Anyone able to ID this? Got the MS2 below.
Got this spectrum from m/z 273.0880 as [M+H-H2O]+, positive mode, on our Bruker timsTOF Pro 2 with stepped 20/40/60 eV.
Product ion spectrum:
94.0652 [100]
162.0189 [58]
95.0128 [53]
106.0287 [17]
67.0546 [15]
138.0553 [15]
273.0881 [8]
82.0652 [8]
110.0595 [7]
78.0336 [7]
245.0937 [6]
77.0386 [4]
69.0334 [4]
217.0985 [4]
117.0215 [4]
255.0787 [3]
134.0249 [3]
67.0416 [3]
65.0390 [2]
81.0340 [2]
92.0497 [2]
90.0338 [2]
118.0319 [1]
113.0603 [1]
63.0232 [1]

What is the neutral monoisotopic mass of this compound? 290.0903
Precursor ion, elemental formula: C14H13N2O4+
For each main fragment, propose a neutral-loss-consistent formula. 162.0189 C8H4NO3+, 138.0553 C7H8NO2+, 110.0595 C6H8NO+, 106.0287 C6H4NO+, 95.0128 C5H3O2+, 94.0652 C6H8N+, 82.0652 C5H8N+, 67.0546 C5H7+
Write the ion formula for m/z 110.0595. C6H8NO+
Neutral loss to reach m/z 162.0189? C6H9NO
Elemental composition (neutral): C14H14N2O5
What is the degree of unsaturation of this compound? 9
Functional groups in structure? carboxylic acid, amide, piperidine, furan
Molecular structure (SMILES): O=C(O)C1CCCN(C(=O)c2cc(-c3ccco3)on2)C1
